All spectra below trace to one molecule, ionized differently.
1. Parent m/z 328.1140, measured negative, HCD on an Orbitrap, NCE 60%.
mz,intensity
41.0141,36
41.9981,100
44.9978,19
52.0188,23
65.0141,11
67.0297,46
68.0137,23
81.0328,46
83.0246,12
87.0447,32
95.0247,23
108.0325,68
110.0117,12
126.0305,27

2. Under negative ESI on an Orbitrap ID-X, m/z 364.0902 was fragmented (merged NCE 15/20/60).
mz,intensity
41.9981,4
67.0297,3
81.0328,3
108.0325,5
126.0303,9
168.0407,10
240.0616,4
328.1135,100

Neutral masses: 329.1213 from 328.1140 as [M-H]-, 329.1208 from 364.0902 as [M+Cl]-.
Formula	C13H19N3O7
Fragments	from the [M-H]- precursor, 108.0325 C5H4N2O-; 87.0447 C4H7O2-; 81.0328 C3H3N3-; 67.0297 C3H3N2-; 41.9981 CNO-
Class	Pyrimidine nucleosides
Smiles	CC(C)C(=O)OCC1OC(n2ccc(NO)nc2=O)C(O)C1O
